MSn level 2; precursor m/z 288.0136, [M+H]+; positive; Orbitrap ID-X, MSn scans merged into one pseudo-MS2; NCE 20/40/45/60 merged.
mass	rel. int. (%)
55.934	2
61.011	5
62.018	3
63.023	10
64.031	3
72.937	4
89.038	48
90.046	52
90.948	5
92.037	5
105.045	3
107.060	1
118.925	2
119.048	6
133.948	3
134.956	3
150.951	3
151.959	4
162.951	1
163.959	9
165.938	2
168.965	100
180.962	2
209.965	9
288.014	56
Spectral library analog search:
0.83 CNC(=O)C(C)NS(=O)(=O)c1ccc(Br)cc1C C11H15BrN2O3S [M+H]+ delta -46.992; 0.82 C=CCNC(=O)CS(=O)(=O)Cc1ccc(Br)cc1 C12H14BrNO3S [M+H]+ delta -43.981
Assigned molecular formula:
C13H10BrN3
Which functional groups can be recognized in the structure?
nitrile, benzene ring, pyridine, aryl bromide
Structure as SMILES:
N#Cc1ccc(NCc2cccc(Br)c2)cn1
